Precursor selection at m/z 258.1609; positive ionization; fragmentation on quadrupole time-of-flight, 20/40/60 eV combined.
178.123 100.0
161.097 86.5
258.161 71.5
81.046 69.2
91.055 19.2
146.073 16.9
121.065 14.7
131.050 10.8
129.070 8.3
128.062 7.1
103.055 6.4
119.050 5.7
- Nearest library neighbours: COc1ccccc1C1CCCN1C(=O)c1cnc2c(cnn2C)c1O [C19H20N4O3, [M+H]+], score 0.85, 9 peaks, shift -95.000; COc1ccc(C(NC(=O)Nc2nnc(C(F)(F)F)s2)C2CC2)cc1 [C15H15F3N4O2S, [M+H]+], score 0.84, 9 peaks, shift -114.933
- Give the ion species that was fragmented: [M+H]+
- Molecular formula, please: C15H19N3O
- What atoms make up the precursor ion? C15H20N3O+
- Fragment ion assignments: 178.123 C11H16NO+; 161.097 C11H13O+; 81.046 C4H5N2+
- Give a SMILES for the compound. COc1cccc(C2CCCN2Cc2c[nH]cn2)c1
